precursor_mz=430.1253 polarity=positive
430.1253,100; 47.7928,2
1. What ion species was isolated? [M+H]+
2. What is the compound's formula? C21H23N3O3S2
3. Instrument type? Orbitrap ID-X
4. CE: NCE 20
